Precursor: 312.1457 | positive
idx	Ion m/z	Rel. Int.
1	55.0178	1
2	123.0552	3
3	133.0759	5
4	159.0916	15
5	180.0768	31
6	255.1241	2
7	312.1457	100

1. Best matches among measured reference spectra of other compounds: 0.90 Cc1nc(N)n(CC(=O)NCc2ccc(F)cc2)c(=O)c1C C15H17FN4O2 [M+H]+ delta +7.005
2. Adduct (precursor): [M+H]+
3. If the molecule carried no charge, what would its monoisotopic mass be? 311.1382
4. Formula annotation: C16H17N5O2
5. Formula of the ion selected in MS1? C16H18N5O2+
6. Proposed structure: Cc1nc2ccccc2n1C1CN(c2cc(=O)n(C)c(=O)[nH]2)C1
7. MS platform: Orbitrap ID-X
8. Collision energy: 20% (normalized)
